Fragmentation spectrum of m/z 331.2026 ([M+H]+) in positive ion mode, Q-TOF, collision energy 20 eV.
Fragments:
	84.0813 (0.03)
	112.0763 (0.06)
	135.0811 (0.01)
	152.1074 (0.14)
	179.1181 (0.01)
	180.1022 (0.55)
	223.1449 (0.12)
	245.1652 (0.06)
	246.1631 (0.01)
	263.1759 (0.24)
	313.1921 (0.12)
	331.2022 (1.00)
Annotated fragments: 263.1759 C15H23N2O2+; 180.1022 C10H14NO2+; 152.1074 C9H14NO+. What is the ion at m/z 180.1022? C10H14NO2+. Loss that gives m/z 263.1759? C4H4O. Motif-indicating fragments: 84.0813 = tetrahydropyridinium (piperidine type). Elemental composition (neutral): C19H26N2O3. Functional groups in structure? amide, benzene ring, piperidine. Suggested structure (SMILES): Cc1ccc(OCCNC(=O)C2CCCN(C(=O)C3CC3)C2)cc1.
